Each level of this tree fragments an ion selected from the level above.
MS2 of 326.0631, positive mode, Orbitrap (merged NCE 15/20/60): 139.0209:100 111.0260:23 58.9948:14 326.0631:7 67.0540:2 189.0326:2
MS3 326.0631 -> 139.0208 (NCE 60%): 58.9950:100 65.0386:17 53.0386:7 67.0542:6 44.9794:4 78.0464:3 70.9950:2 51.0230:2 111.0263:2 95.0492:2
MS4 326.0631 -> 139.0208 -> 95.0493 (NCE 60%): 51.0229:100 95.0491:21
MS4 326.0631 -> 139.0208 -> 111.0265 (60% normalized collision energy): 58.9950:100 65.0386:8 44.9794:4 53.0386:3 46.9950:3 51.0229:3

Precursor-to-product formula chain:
C13H16N3O3S2+ -(C6H9N3O2S)-> C7H7OS+ -(CS)-> C6H7O+
C13H16N3O3S2+ -(C6H9N3O2S)-> C7H7OS+ -(CO)-> C6H7S+
Adduct	[M+H]+
Formula	C13H15N3O3S2
Smiles	Cc1scc(C(=O)NS(=O)(=O)c2cnc3n2CCC3)c1C
